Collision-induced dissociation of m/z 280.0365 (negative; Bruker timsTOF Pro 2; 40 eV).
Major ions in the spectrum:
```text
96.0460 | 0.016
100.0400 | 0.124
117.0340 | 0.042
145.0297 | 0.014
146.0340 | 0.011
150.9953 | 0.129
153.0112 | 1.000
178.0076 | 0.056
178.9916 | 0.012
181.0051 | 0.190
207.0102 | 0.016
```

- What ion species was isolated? [M-H]-
- Deduce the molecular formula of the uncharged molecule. C13H12ClNO4
- What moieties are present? carboxylic acid, amide, benzene ring, aryl chloride
- Structural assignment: O=C(NC1(C(=O)O)CC1)C1Cc2cc(Cl)ccc2O1
